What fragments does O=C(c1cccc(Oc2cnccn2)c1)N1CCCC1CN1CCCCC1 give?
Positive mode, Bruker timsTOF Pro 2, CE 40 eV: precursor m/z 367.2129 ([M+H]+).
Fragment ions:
171.0565 10 C10H7N2O+
199.0509 40 C11H7N2O2+
254.1298 3 C15H16N3O+
282.1243 100 C16H16N3O2+
CCS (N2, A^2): 195.5
